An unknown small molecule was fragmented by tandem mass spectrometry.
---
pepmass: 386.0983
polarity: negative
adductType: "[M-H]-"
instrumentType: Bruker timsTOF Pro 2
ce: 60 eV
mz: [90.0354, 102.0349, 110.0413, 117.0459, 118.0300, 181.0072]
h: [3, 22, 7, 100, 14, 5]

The [M-H]- assignment implies a neutral mass of 386.0983 + 1.0073 = 387.1056 Da.
Mass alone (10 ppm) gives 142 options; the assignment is C19H18FN3O3S, error +0.7 ppm, RDBE 12.
Sub-formulas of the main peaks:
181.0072 C7H5N2O2S-, loss of C12H12FNO
118.0300 C7H4NO-, loss of C12H13FN2O2S
110.0413 C6H5FN-, loss of C13H12N2O3S
102.0349 C7H4N-, loss of C12H13FN2O3S
90.0354 C6H4N-, loss of C13H13FN2O3S
Suggested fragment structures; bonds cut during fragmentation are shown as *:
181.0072 *N(*)S(=O)(=O)c1ccc(C#N)cc1
118.0300 *C(=O)Nc1ccc(*)cc1
110.0413 *Nc1ccc(F)cc1
102.0349 *c1ccc(C#N)cc1
The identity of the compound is N#Cc1ccc(S(=O)(=O)N2CCC(C(=O)Nc3ccc(F)cc3)CC2)cc1, formula C19H18FN3O3S.
